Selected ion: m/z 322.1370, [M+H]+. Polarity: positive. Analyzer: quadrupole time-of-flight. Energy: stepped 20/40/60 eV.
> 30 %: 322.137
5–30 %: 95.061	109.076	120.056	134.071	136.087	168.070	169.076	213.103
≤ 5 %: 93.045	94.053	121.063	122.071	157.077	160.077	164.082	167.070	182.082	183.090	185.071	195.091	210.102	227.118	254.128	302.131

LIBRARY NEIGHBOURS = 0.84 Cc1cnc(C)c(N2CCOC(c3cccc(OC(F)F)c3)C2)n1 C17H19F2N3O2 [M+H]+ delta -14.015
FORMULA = C16H17F2N3O2
PRECURSOR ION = C16H18F2N3O2+
FRAGMENTS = 136.087 C7H10N3+, 120.056 C6H6N3+, 95.061 C5H7N2+
SMILES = Cc1nccnc1N1CCOC(c2cccc(OC(F)F)c2)C1
NAME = 2-[3-(difluoromethoxy)phenyl]-4-(3-methylpyrazin-2-yl)morpholine
